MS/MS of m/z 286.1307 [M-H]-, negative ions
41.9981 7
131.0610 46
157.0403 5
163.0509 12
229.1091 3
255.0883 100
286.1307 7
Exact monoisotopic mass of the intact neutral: 287.1382. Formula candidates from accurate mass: C14H17N5O2 (-0.9 ppm), C9H17F4N5O (+3.7 ppm), C8H23Cl2N7 (-4.3 ppm); 11 CHNOPSFCl formulas within 5 ppm. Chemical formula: C14H17N5O2. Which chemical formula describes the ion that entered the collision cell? C14H16N5O2-. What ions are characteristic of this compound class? 41.9981 = cyanate. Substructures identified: amide, urea, benzene ring, pyrazole. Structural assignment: CNC(=O)NC1CN(C(=O)Cc2ccc3cn[nH]c3c2)C1. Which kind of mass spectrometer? Orbitrap ID-X. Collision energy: NCE 20%.
